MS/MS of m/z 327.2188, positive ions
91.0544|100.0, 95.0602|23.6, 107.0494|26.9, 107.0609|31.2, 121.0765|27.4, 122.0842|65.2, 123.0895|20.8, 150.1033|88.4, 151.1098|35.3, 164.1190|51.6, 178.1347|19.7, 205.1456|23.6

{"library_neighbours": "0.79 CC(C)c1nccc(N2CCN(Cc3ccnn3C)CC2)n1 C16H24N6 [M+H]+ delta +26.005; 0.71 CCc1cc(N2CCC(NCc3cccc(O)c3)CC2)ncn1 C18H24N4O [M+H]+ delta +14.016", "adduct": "[M+H]+", "neutral_mass": "326.2107", "formula": "C19H26N4O", "smiles": "COc1ccccc1CN1CCN(c2ccnc(C(C)C)n2)CC1", "instrument": "Bruker timsTOF Pro 2", "collision_energy": "60 eV", "ccs": "187.8"}
